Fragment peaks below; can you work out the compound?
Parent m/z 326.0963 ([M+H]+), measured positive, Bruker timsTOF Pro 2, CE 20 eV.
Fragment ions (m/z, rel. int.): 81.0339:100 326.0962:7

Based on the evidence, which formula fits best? C17H15N3O2S. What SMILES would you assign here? N#CCCCSc1nc2ccccc2c(=O)n1Cc1ccco1.
